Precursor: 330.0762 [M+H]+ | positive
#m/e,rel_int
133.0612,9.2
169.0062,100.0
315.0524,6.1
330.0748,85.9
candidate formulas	C12H15N3O6S (+2.3 ppm), C15H12ClN5O2 (+3.0 ppm), C8H14F2N5O5P (-3.5 ppm); 81 CHNOPSFCl formulas within 10 ppm
formula	C15H12ClN5O2
precursor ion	C15H13ClN5O2+
fragments	315.0524 C14H10ClN5O2+; 169.0062 C8H6ClO2+
rdbe	12
groups	amide, methoxy, benzene ring, aryl chloride
smiles	COc1ccc(Cl)cc1C(=O)Nc1ccc(-n2cnnn2)cc1
name	5-chloro-2-methoxy-N-[4-(1H-1,2,3,4-tetrazol-1-yl)phenyl]benzamide
instrument	Bruker timsTOF Pro 2
collision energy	20 eV
ccs	186.1
